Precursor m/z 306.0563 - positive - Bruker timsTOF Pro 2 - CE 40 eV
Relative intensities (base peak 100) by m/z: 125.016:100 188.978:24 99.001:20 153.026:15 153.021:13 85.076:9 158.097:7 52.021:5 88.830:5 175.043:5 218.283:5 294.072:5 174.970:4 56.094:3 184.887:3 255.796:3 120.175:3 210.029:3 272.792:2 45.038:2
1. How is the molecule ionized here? [M+H]+
2. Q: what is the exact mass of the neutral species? 305.0489
3. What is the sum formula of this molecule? C12H16ClNO4S
4. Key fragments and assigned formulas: 188.978 C7H6ClO2S+; 153.026 C7H7NOS+; 125.016 C7H6Cl+
5. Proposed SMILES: Cc1ccc(S(=O)(=O)NCC2(CO)COC2)cc1Cl
6. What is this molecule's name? 3-chloro-N-{[3-(hydroxymethyl)oxetan-3-yl]methyl}-4-methylbenzene-1-sulfonamide
